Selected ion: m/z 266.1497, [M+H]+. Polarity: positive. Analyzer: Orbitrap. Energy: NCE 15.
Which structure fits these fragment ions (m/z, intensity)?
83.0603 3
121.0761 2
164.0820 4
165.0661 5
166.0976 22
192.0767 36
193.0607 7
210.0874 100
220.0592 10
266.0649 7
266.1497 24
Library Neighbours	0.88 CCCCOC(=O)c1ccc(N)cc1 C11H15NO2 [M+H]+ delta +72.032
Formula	C13H19N3O3
Neutral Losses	C4H8 (butene) to 210.0874
Smiles	Cn1cc(C2C(C(=O)O)CC(=O)N2C(C)(C)C)cn1
